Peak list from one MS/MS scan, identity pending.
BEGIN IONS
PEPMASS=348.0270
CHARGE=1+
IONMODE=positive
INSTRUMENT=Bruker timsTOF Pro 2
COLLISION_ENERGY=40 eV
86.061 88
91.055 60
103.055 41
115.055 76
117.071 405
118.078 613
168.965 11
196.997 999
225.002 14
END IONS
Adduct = [M+H]+
Neutral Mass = 347.0191
Precursor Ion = C13H19BrNO3S+
Formula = C13H18BrNO3S
Rdbe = 5
Smiles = Cc1cc(C)c(S(=O)(=O)N2CCOCC2)c(C)c1Br
